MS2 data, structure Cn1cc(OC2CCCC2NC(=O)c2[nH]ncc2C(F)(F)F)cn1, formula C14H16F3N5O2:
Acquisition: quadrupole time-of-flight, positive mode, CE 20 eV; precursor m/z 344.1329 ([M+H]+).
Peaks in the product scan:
tall (>30%)	246.0853 [C10H11F3N3O+]	344.1335 [C14H17F3N5O2+]
medium (5-30%)	84.0814 [C5H10N+]	163.0121 [C5H2F3N2O+]	180.0387 [C5H5F3N3O+]	226.0796
Ion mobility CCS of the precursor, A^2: 171.8
